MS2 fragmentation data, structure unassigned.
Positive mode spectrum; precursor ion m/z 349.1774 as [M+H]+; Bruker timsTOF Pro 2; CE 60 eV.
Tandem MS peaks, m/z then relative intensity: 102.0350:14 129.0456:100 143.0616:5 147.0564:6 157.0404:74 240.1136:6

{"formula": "C19H20N6O", "smiles": "O=C(c1cccc2nccnc12)N1CCCC1Cn1cc(C2CC2)nn1"}
